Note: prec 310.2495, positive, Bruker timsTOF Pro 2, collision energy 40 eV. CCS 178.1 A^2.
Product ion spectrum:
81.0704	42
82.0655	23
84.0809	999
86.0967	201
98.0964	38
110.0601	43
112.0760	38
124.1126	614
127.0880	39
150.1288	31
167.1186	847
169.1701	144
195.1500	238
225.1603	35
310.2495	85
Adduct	[M+H]+
Precursor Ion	C17H32N3O2+
Fragments	195.1500 C11H19N2O+, 169.1701 C10H21N2+, 167.1186 C9H15N2O+, 124.1126 C8H14N+, 110.0601 C6H8NO+, 86.0967 C5H12N+, 84.0809 C5H10N+, 81.0704 C6H9+
Diagnostic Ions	84.0809 = tetrahydropyridinium (piperidine type)
Formula	C17H31N3O2
Rdbe	4
Groups	alcohol; tertiary amine; urea; piperidine
Smiles	O=C(NC1CCC(O)CC1)N1CCC(N2CCCCC2)CC1
